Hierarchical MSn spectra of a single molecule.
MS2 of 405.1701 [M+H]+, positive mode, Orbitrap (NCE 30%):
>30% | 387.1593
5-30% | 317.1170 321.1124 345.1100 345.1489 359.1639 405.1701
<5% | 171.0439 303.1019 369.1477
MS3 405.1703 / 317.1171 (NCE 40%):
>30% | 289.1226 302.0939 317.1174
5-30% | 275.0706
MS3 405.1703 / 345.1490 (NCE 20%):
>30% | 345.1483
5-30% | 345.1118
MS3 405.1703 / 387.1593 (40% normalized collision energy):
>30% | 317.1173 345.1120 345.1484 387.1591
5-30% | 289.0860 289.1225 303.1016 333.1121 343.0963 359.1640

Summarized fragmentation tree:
C25H25O5+, minus C4H8O2 gives C21H17O3+
C25H25O5+, minus C2H4O2 gives C23H21O3+
C25H25O5+, minus H2O gives C25H23O4+
FORMULA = C25H24O5
CLASS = Neoflavonoids / Prenylated neoflavonoids
NAME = MAB5
SMILES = CCC(C)C(=O)c1c2c(c3oc(=O)cc(-c4ccccc4)c3c1O)C=CC(C)(C)O2
